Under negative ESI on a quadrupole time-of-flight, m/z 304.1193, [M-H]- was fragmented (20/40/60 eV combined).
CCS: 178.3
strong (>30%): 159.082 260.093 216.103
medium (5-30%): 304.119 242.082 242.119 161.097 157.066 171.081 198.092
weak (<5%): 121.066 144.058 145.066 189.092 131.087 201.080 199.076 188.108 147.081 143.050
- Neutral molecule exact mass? 305.1263
- What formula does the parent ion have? C16H18NO5-
- Which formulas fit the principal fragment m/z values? 260.093 C14H14NO4-, 216.103 C13H14NO2-, 159.082 C11H11O-
- State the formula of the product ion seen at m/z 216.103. C13H14NO2-
- Fragment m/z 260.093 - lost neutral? C2H4O
- Neutral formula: C16H19NO5
- What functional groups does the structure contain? carboxylic acid, amide, alcohol, benzene ring, furan
- Structure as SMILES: N(C(=O)c1oc2c(C)ccc(C)c2c1C)C(C(=O)O)C(C)O
